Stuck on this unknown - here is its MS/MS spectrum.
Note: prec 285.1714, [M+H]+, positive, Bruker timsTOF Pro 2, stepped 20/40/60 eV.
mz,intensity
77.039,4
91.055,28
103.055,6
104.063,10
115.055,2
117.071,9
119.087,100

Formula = C16H20N4O
Name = N-cyclopropyl-N-[(4-ethylphenyl)methyl]-5-methyl-2H-1,2,3-triazole-4-carboxamide
Smiles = CCc1ccc(CN(C(=O)c2n[nH]nc2C)C2CC2)cc1
